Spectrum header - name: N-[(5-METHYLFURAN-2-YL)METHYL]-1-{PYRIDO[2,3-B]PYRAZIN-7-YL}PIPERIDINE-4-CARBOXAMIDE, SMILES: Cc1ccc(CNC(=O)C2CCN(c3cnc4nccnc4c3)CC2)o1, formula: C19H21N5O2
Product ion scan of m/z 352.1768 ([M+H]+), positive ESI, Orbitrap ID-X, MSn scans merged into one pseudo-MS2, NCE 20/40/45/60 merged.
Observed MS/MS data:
ms2 = [(41.0386, 6), (43.0178, 34), (65.0385, 5), (67.0541, 7), (95.0490, 100), (105.0446, 2), (131.0477, 2), (132.0555, 8), (159.0664, 22), (184.0743, 2), (185.0821, 5), (213.1135, 46), (241.1084, 8), (258.1348, 14), (352.1764, 80)]
